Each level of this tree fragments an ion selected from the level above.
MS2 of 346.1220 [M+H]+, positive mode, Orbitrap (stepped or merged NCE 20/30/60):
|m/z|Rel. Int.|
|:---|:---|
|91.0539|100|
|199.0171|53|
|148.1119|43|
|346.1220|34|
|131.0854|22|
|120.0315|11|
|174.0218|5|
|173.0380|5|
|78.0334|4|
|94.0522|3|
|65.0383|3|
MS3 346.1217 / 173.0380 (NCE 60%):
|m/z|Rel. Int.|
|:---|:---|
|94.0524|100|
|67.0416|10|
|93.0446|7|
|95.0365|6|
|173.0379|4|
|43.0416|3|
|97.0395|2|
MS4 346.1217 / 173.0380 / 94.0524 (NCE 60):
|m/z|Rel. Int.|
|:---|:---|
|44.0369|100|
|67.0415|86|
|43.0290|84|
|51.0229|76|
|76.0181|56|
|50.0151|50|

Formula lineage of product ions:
C17H20N3O3S+, minus C11H11NO gives C6H9N2O2S+, minus CH3O2S gives C5H6N2+
Q: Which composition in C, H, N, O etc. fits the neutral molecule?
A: C17H19N3O3S
Q: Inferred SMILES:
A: n1cc(S(C)(=O)=O)ccc1NC(=O)N1CC(C)(c2ccccc2)C1
